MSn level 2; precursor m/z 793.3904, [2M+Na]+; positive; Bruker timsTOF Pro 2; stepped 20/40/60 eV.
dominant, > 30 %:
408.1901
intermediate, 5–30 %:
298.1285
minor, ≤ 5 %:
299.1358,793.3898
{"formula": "C21H27N3O4", "precursor_ion": "C42H54N6NaO8+", "smiles": "c1(OCc2c(C)noc2C)ccc(C(=O)NC2(C(=O)NCC)CCCC2)cc1", "name": "4-[(3,5-dimethyl-1,2-oxazol-4-yl)methoxy]-N-[1-(ethylcarbamoyl)cyclopentyl]benzamide"}
